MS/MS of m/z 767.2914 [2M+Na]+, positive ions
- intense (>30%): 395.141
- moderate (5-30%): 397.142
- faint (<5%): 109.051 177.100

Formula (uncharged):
C20H24N2O3S
Major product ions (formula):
177.100 C8H14N2NaO+
Degree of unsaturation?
10
Which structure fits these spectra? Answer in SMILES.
CCCNC(=O)C1CCCN1S(=O)(=O)c1ccccc1-c1ccccc1
Compound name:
1-{[1,1'-biphenyl]-2-sulfonyl}-N-propylpyrrolidine-2-carboxamide
Instrument:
Bruker timsTOF Pro 2
CE:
60 eV
Collision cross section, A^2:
272.8
